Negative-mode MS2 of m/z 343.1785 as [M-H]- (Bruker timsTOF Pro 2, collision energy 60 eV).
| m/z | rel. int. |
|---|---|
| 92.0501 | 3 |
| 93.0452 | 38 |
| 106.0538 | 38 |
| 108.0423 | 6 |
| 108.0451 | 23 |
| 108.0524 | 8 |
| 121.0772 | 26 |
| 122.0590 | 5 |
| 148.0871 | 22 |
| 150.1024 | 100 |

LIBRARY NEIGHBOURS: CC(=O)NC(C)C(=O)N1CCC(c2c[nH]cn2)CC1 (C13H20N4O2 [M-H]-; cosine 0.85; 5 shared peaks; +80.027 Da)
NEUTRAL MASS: 344.1848
FORMULA: C18H24N4O3
FRAGMENTS: 150.1024 C8H12N3-; 121.0772 C7H9N2-; 108.0451 C6H6NO-; 106.0538 C6H6N2-; 93.0452 C5H5N2-
RDBE: 9
SMILES: Cc1ccn(CC(C)(O)C(=O)N2CCC(c3c[nH]cn3)CC2)c(=O)c1
